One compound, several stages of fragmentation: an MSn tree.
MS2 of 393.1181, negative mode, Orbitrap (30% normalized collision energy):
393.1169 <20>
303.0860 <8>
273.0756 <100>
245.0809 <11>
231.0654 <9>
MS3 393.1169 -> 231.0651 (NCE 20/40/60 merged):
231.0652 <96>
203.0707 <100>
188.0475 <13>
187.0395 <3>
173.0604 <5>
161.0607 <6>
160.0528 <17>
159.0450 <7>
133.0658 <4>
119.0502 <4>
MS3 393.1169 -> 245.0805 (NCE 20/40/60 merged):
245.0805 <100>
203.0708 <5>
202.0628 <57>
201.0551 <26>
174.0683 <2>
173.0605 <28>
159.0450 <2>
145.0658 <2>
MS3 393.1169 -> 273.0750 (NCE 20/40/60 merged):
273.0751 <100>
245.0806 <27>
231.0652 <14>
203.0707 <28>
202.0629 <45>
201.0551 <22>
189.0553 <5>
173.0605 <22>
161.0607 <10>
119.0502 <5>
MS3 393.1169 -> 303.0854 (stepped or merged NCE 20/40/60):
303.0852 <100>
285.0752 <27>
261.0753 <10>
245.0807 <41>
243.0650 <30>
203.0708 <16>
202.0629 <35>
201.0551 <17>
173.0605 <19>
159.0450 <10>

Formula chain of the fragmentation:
C19H21O9- -(C6H10O5)-> C13H11O4-
C19H21O9- -(C5H8O5)-> C14H13O4-
C19H21O9- -(C4H8O4)-> C15H13O5-
C19H21O9- -(C3H6O3)-> C16H15O6-
Q: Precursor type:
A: [M-H]-
Q: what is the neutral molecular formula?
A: C19H22O9
Q: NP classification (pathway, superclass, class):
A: Polyketides; Chromanes
Q: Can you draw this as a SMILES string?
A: CC(=O)Cc1cc(=O)c2c(C)cc(O)c(C3OC(CO)C(O)C(O)C3O)c2o1
Q: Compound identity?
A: Aloeresin B
